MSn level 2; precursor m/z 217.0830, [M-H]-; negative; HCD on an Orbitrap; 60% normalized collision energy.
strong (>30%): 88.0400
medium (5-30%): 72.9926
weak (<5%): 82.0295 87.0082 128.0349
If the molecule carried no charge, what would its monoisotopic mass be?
218.0903
Q: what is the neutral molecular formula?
C8H14N2O5
Determine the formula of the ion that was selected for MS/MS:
C8H13N2O5-
Please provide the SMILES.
CC(NC(=O)CCC(N)C(=O)O)C(=O)O
Q: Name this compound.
Gamma-Glutamylalanine
